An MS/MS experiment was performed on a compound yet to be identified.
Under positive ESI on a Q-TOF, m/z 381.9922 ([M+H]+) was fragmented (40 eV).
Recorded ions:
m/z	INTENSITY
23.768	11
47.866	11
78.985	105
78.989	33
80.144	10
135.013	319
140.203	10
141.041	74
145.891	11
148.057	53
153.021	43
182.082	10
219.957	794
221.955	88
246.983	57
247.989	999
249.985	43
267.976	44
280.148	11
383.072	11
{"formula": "C13H14BrF2NO3S", "groups": "amide, benzene ring, aryl fluoride, aryl bromide", "smiles": "CC(C(=O)N1CCCc2c(Br)c(F)cc(F)c21)S(C)(=O)=O"}
